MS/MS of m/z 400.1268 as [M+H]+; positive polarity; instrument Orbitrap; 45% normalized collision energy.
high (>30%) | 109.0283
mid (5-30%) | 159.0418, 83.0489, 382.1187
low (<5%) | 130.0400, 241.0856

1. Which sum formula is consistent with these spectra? C21H16F3N3O2
2. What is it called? NP-G2-044
3. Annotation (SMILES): Cc1occc1C(=O)Nc1nn(Cc2ccc(C(F)(F)F)cc2)c2ccccc12
